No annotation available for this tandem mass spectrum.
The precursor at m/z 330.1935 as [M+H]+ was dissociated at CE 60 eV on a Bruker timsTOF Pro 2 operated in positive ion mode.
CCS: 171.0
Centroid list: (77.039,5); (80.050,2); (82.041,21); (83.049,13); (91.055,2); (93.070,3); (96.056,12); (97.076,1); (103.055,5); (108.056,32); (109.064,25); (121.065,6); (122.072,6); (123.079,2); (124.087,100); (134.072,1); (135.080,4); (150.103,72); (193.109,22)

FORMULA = C17H23N5O2
SMILES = CC(NC(=O)NC(C)c1nnc2n1CCCC2)c1cccc(O)c1
